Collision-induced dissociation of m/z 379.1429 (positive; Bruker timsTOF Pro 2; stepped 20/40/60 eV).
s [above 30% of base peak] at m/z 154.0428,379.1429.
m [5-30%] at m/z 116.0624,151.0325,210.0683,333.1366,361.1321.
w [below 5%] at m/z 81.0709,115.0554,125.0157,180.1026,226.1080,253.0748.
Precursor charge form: [M+H]+
MolecularFormula: C19H23ClN2O4
Substructures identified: carboxylic acid, amide, lactam, benzene ring, aryl chloride
Which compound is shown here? 4-[2-(3-chlorophenyl)-1-methyl-5-oxopyrrolidine-3-amido]cyclohexane-1-carboxylic acid
Report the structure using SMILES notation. CN1C(=O)CC(C(=O)NC2CCC(C(=O)O)CC2)C1c1cccc(Cl)c1
